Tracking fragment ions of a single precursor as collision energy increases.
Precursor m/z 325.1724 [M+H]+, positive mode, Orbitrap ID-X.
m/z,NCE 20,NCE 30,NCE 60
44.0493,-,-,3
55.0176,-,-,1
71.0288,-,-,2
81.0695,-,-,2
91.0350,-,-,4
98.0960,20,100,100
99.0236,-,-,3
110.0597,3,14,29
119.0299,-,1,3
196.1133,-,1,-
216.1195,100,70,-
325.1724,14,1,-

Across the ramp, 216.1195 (C11H16F2NO+) is the base peak at the low end and 98.0960 (C6H12N+) at the high end.
1. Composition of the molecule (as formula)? C17H22F2N2O2
2. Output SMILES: Cc1cnccc1OCC1CCN(C(=O)C2CC(F)(F)C2)CC1
3. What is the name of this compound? 4-{[1-(3,3-difluorocyclobutanecarbonyl)piperidin-4-yl]methoxy}-3-methylpyridine
